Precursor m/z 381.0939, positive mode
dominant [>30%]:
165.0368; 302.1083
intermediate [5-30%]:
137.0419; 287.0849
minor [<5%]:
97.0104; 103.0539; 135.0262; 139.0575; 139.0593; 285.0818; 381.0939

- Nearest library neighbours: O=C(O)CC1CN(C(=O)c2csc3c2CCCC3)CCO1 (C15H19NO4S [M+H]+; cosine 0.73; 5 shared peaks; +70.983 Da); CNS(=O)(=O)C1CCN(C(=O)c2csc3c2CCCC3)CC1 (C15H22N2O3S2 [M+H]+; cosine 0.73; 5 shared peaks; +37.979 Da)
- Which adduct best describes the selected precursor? [M+H]+
- So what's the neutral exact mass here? 380.0864
- Give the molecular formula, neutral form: C17H20N2O4S2
- Fragment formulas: 302.1083 C16H18N2O2S+; 287.0849 C15H15N2O2S+; 165.0368 C9H9OS+; 137.0419 C8H9S+
- Candidate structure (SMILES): COc1ccc(NC(=O)c2csc3c2CCCC3)cc1NS(C)(=O)=O
- Instrument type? Orbitrap ID-X
- Which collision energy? stepped or merged NCE 20/30/60
